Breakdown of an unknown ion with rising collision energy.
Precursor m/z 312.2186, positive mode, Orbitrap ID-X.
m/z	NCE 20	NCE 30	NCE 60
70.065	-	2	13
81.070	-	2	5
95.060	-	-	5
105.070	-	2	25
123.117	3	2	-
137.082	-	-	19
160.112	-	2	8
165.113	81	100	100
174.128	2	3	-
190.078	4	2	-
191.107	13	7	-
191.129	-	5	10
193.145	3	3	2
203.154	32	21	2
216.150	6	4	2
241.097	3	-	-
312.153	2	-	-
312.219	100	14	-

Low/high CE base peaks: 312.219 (C18H26N5+) / 165.113 (C8H13N4+).
1. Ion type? [M+H]+
2. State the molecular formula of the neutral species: C18H25N5
3. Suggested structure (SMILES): C1CN(CCc2ccccc2)CCN1c1nccc(NCC)n1
